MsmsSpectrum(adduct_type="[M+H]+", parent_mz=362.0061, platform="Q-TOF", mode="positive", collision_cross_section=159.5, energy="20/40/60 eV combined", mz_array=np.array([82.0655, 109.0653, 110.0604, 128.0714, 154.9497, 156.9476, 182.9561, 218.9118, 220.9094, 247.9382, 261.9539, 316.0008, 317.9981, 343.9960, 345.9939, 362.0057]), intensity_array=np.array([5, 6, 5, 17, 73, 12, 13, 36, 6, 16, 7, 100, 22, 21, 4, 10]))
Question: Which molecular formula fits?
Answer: C13H16BrNO4S
Question: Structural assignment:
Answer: CC1CCC(C(=O)O)CN1S(=O)(=O)c1ccccc1Br
